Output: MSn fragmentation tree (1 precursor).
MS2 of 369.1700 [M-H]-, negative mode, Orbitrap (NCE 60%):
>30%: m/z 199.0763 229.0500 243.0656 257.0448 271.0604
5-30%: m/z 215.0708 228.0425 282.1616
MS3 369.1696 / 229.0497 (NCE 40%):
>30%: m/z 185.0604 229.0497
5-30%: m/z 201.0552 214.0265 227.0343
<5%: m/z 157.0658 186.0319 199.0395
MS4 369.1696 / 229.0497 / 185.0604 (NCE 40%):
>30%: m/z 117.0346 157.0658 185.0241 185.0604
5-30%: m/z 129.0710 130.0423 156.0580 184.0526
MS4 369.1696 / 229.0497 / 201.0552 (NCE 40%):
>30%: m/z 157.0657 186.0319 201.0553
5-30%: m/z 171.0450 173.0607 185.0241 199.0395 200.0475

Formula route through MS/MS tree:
C22H25O5-, minus C9H16O gives C13H9O4-, minus CO2 gives C12H9O2-
C22H25O5-, minus C9H16O gives C13H9O4-, minus CO gives C12H9O3-
{"formula": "C22H26O5", "class": "Organoheterocyclic compounds > Naphthofurans", "smiles": "COC1=C(C)C(=O)c2c(cc(O)c3c2OC(C)C3(C)CCC=C(C)C)C1=O", "name": "Furaquinocin C"}
